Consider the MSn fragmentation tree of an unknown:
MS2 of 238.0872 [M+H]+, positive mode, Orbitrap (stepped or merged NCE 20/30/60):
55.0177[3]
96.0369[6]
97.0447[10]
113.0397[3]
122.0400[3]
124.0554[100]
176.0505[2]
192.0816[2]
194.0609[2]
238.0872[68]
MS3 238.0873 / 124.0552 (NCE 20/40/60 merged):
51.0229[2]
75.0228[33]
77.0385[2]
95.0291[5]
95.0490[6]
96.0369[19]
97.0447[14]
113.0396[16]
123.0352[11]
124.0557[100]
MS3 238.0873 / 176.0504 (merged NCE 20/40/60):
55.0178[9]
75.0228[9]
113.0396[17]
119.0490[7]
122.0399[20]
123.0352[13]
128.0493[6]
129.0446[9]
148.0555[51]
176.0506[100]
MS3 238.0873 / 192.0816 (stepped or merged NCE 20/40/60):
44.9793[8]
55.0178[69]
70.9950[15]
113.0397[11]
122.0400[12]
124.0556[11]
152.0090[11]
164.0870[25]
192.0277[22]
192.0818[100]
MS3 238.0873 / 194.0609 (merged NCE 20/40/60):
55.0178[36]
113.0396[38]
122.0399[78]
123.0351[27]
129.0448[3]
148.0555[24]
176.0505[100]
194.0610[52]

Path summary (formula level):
C12H13FNO3+, minus C5H6O3 gives C7H7FN+
C12H13FNO3+, minus C2H6O2 gives C10H7FNO+
C12H13FNO3+, minus CH2O2 gives C11H11FNO+
C12H13FNO3+, minus C2H4O gives C10H9FNO2+
{"formula": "C12H12FNO3", "smiles": "O=C(O)C1CCC(=O)N(c2cccc(F)c2)C1", "name": "1-(3-fluorophenyl)-6-oxopiperidine-3-carboxylic acid"}
